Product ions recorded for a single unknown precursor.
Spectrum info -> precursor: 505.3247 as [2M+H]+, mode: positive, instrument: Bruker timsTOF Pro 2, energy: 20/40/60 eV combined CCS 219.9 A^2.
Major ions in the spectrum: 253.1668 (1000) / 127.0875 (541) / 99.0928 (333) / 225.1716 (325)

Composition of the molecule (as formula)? C12H20N4O2. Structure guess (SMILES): CC1C(=O)NCCN1Cc1nnc(C(C)(C)C)o1.
